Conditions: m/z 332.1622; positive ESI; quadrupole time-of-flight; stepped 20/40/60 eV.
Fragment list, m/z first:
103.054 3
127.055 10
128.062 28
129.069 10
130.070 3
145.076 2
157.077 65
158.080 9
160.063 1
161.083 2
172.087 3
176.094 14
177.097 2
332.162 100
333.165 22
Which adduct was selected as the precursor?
[M+H]+
Lost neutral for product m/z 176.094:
C10H8N2
Identify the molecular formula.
C18H17N7
Can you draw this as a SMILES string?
c1cc(-c2ccc(CNc3ccc4nnc(C5CC5)n4n3)cc2)[nH]n1
